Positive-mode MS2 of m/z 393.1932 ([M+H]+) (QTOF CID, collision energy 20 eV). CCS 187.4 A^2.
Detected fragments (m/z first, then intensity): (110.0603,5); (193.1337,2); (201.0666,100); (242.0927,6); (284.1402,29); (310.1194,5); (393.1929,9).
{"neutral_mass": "392.1848", "precursor_ion": "C22H25N4O3+", "fragments": "284.1402 C16H18N3O2+, 242.0927 C13H12N3O2+, 201.0666 C11H9N2O2+, 110.0603 C6H8NO+", "formula": "C22H24N4O3", "rdbe": "13", "groups": "amide; methoxy; benzene ring; pyridine; piperidine; pyrazole", "smiles": "COc1ccc(-c2n[nH]cc2C(=O)N2CCC(Oc3ccc(C)cn3)CC2)cc1"}
